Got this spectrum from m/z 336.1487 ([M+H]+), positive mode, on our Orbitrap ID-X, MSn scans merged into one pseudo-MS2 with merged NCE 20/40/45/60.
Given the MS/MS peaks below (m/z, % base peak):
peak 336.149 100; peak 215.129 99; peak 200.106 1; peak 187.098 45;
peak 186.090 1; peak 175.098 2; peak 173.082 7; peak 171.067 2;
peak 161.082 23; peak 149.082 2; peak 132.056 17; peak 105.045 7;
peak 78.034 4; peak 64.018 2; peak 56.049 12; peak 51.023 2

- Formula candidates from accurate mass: C15H21N5O2S (-0.5 ppm), C13H23FN3O4P (+1.2 ppm), C13H15F2N9 (-1.3 ppm), C16H27Cl2NO2 (-1.4 ppm), C10H16F3N9O (-4.7 ppm); 23 CHNOPSFCl formulas within 5 ppm
- What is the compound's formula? C15H21N5O2S
- Top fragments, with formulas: 215.129 C12H15N4+, 187.098 C10H11N4+, 173.082 C9H9N4+, 161.082 C8H9N4+, 132.056 C7H6N3+, 78.034 C5H4N+, 56.049 C3H6N+
- Resolved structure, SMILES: Cn1ccc2c(N3CCCC(NS(=O)(=O)C4CC4)C3)ncnc21
